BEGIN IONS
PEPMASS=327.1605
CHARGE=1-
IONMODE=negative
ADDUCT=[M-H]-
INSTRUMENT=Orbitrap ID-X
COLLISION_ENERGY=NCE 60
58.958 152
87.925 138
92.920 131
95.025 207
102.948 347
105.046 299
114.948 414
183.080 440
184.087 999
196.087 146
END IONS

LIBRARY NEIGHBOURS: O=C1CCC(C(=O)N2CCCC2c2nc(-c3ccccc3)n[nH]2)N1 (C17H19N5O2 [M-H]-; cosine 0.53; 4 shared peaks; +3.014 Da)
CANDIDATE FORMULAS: C18H26F2OS (+1.6 ppm), C14H30Cl2N2O2 (-2.0 ppm), C12H28N2O6S (+3.0 ppm), C21H20N4 (-3.1 ppm); 19 CHNOPSFCl formulas within 5 ppm
FORMULA: C21H20N4
